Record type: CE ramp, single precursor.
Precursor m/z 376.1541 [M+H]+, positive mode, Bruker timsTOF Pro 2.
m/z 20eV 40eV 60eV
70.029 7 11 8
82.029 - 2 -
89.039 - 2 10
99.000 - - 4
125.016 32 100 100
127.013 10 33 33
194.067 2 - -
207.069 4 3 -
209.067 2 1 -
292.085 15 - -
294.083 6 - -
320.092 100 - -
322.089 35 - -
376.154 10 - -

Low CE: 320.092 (C14H15ClN5O2+) most intense. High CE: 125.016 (C7H6Cl+) most intense.
Peak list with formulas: 320.092 C14H15ClN5O2+; 125.016 C7H6Cl+; 89.039 C7H5+; 70.029 C3H4NO+. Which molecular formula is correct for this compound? C18H22ClN5O2. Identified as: 4-(1-tert-butyl-1H-1,2,3-triazole-4-carbonyl)-1-[(4-chlorophenyl)methyl]piperazin-2-one. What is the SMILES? CC(C)(C)n1cc(C(=O)N2CCN(Cc3ccc(Cl)cc3)C(=O)C2)nn1.
